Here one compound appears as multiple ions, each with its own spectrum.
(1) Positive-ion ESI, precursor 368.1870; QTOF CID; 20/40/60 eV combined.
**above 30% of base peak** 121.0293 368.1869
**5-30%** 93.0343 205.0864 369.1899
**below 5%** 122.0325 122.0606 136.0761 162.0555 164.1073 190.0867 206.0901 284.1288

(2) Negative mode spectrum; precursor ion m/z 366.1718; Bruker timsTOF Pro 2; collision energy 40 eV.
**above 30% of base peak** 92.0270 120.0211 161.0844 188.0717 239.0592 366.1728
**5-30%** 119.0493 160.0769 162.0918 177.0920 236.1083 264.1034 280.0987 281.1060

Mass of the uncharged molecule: 367.1797 from 368.1870 as [M+H]+; 367.1791 from 366.1718 as [M-H]-.
1. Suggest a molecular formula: C22H25NO4
2. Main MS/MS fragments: from the [M+H]+ precursor, 205.0864 C12H13O3+, 164.1073 C10H14NO+, 121.0293 C7H5O2+, 93.0343 C6H5O+
3. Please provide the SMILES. c1ccc(O)c2c1C(C)CCN2C(=O)c1ccc(OC2CCOCC2)cc1
